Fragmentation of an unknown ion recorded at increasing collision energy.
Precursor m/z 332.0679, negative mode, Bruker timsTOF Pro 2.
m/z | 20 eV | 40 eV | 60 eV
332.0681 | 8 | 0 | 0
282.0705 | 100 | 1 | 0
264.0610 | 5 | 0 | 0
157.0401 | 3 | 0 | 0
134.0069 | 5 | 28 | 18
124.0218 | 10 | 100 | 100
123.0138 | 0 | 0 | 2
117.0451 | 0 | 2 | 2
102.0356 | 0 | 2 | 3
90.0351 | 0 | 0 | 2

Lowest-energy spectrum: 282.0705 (C15H12N3OS-) on top. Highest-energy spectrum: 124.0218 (C6H6NS-) on top.
Question: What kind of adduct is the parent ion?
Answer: [M-H]-
Question: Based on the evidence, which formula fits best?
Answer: C16H13F2N3OS
Question: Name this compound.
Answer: 2-[(3-cyanophenyl)amino]-N-{2-[(difluoromethyl)sulfanyl]phenyl}acetamide
Question: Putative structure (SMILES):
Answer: N#Cc1cccc(NCC(=O)Nc2ccccc2SC(F)F)c1
